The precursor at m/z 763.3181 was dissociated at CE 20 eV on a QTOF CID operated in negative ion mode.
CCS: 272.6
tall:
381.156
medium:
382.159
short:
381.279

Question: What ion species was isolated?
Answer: [2M-H]-
Question: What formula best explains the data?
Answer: C18H21F3N4O2
Question: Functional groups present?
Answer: amide; alcohol; benzene ring; trifluoromethyl
Question: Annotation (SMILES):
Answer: O=C(CC1CCC(C(F)(F)F)CC1)Nc1ccc(-n2cc(CO)nn2)cc1
